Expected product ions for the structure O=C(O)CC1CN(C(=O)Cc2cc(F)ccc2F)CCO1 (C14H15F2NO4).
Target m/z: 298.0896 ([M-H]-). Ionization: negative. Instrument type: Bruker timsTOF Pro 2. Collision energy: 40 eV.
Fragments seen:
mz        intensity Ion
100.076   4         C5H10NO-
107.030   12        C7H4F-
113.004   2
127.037   100       C7H5F2-
133.010   5         C8H2FO-
144.067   43        C6H10NO3-
153.016   96        C8H3F2O-
CCS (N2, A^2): 167.5
